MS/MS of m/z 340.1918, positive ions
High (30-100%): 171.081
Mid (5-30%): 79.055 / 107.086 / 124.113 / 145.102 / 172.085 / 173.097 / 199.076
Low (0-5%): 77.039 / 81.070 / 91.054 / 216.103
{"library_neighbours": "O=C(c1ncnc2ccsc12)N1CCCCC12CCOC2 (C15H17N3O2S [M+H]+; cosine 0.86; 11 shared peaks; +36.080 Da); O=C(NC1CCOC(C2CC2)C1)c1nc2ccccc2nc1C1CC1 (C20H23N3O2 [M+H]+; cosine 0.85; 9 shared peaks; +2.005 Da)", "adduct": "[M+H]+", "candidate_formulas": "C15H31Cl2N3O (+0.3 ppm), C21H25NO3 (+3.2 ppm), C19H27F2NS (+3.8 ppm), C16H25F4NO2 (+7.0 ppm), C16H23F2N5O (-7.5 ppm); 30 CHNOPSFCl formulas within 10 ppm", "formula": "C21H25NO3", "diagnostic_ions": "91.054 = benzyl/tropylium, 77.039 = phenyl", "groups": "amide, alcohol, benzene ring, furan", "smiles": "O=C(Cc1coc2cc3c(cc12)CCC3)NC1C2CCC(C2)C1CO", "instrument": "Bruker timsTOF Pro 2", "collision_energy": "40 eV", "ccs": "183.3"}
